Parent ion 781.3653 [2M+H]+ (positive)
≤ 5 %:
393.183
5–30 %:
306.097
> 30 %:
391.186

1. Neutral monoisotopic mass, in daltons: 390.1780
2. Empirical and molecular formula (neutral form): C19H21F3N6
3. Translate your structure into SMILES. FC(F)(F)c1nnc2ccc(NCc3ccc(CN4CCCCC4)cc3)nn12
4. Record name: N-({4-[(piperidin-1-yl)methyl]phenyl}methyl)-3-(trifluoromethyl)-[1,2,4]triazolo[4,3-b]pyridazin-6-amine
5. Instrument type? Bruker timsTOF Pro 2
6. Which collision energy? stepped 20/40/60 eV
7. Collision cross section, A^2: 256.9
